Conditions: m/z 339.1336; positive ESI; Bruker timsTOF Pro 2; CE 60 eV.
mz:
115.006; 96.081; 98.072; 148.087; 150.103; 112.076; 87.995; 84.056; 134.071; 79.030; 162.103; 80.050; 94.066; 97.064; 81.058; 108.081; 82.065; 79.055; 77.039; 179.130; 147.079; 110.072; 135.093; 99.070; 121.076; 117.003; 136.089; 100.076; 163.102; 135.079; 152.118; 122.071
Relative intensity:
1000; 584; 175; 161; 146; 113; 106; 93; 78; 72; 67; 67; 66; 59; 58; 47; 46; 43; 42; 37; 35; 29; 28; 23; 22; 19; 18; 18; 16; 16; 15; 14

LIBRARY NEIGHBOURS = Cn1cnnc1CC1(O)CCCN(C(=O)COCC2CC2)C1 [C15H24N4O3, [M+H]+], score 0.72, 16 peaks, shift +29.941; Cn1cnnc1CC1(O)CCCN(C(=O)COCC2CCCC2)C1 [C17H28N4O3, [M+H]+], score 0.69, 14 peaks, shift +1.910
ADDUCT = [M+H]+
CANDIDATE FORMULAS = C14H19ClN6O2 (+1.5 ppm), C7H21F3N8S2 (-5.8 ppm), C11H19FN4O7 (+7.5 ppm), C9H21F3N4O4S (+8.2 ppm), C20H16F2N2O (+9.6 ppm); 72 CHNOPSFCl formulas within 10 ppm
FORMULA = C14H19ClN6O2
FRAGMENTS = 150.103 C8H12N3+; 148.087 C8H10N3+; 115.006 C4H4ClN2+; 98.072 C4H8N3+; 96.081 C6H10N+
SMILES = Cn1cnnc1CC1(O)CCCN(C(=O)Cn2cc(Cl)cn2)C1
